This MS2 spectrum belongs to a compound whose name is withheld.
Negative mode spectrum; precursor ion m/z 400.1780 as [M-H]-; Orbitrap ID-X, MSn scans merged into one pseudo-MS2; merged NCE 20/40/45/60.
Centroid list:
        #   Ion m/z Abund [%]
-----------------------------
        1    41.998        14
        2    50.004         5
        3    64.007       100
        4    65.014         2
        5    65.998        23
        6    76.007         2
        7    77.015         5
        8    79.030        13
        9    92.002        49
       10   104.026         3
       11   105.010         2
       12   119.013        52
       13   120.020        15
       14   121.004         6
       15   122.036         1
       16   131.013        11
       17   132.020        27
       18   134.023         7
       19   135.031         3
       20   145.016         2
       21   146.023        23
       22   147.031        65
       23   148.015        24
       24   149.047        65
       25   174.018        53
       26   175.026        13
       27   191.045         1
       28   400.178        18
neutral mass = 401.1852
precursor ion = C23H22N5O2-
fragments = 174.018 C7H2N4O2-; 149.047 C6H5N4O-; 147.031 C6H3N4O-
diagnostic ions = 41.998 = cyanate
formula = C23H23N5O2
rdbe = 15
groups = amide; benzene ring; pyrazole; pyrimidine
smiles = c1nn(CC(=O)NC(CCCc2ccccc2)c2ccccc2)c2nc[nH]c(=O)c12
